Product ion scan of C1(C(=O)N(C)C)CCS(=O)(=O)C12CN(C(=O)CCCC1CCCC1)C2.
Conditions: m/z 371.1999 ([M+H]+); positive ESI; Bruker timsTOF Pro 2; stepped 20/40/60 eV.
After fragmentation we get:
mass & Relative intensity (%) & Annotation \\
371.200 & 100 & C18H31N2O4S+ \\
215.086 & 30 &  \\
122.064 & 29 &  \\
233.096 & 18 &  \\
167.118 & 16 & C9H15N2O+ \\
170.027 & 16 & C7H8NO2S+ \\
188.038 & 15 & C7H10NO3S+ \\
121.102 & 14 & C9H13+ \\
326.143 & 12 & C16H24NO4S+ \\
108.045 & 12 & C6H6NO+ \\
306.230 & 11 & C18H30N2O2+ \\
94.065 & 9 & C6H8N+ \\
305.223 & 8 & C18H29N2O2+ \\
93.070 & 7 & C7H9+ \\
291.207 & 6 & C17H27N2O2+ \\
79.054 & 6 & C6H7+ \\
CCS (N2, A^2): 194.4
